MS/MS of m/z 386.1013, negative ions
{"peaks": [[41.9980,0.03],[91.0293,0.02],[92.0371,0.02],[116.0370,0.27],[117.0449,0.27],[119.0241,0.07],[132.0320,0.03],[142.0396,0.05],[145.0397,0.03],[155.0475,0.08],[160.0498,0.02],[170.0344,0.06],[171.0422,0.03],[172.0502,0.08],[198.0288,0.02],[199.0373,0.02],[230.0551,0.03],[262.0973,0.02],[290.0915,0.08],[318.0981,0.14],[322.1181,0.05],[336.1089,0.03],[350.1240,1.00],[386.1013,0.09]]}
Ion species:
[M+Cl]-
Deduce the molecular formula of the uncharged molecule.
C18H17N5O3
Which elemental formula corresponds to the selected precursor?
C18H17ClN5O3-
What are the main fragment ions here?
350.1240 C18H16N5O3-, 336.1089 C17H14N5O3-, 318.0981 C17H12N5O2-
Key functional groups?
ester; amide; methoxy; benzene ring
Resolved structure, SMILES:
COC(=O)C(Cc1ccccc1)NC(=O)c1cccc(-n2cnnn2)c1
Which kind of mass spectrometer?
Orbitrap ID-X
Energy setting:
NCE 15/20/60 merged
